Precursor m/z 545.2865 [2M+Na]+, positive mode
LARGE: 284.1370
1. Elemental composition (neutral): C14H19N3O2
2. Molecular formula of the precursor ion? C28H38N6NaO4+
3. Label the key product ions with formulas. 284.1370 C14H19N3NaO2+
4. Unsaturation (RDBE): 7
5. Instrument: Bruker timsTOF Pro 2
6. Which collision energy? stepped 20/40/60 eV
7. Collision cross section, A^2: 232.6
